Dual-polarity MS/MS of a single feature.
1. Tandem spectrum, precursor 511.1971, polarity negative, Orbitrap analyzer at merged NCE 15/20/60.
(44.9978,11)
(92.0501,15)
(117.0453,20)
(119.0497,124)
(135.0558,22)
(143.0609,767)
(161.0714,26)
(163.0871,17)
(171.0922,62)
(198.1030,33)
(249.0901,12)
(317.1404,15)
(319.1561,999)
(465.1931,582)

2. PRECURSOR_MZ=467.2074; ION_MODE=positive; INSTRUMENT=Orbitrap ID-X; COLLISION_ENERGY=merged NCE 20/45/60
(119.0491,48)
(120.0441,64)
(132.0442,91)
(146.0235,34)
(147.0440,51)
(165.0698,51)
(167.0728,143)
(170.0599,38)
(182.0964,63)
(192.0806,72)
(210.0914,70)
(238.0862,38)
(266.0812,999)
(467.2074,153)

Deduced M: 466.1989 from 511.1971 as [M+HCOO]-, 466.2001 from 467.2074 as [M+H]+.
Formula	C28H26N4O3
Fragments	from the [M+H]+ precursor, 266.0812 C16H12NO3+; 210.0914 C14H12NO+; 192.0806 C14H10N+; 167.0728 C12H9N+; 132.0442 C8H6NO+
Smiles	O=C(Nc1cccc(C(=O)N2CCC(c3c[nH]c4ncccc34)CC2)c1)C1Cc2ccccc2O1
